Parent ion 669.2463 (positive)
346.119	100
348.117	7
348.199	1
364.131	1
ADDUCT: [2M+Na]+
FORMULA: C17H22ClNO3
RDBE: 7
INSTRUMENT: Bruker timsTOF Pro 2
COLLISION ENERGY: 20 eV
CCS: 266.7
